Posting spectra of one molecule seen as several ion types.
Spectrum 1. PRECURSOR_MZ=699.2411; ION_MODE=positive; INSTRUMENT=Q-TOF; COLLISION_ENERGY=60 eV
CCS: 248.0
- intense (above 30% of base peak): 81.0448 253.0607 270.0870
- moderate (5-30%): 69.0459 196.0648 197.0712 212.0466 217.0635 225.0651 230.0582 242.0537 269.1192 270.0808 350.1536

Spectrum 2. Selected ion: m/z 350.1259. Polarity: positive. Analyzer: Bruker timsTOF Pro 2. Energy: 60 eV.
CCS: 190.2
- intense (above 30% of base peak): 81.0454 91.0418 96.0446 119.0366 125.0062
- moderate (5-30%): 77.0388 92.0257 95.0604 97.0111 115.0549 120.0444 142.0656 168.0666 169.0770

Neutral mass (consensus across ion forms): 349.1169 from 699.2411 as [2M+H]+; 349.1186 from 350.1259 as [M+H]+
Formula: C18H15N5O3
Fragments: from the [M+H]+ precursor, 169.0770 C11H9N2+; 81.0454 C4H5N2+
Smiles: O=C(NCc1ncc[nH]1)c1cc(-c2ccco2)nc2onc(C3CC3)c12
